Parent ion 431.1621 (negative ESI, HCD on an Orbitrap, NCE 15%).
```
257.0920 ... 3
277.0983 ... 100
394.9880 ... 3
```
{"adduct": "[M+HCOO]-", "formula": "C21H23FN2O4", "smiles": "CC(NC(=O)C(Cc1ccccc1)NC(=O)OCc1ccccc1)C(=O)CF"}
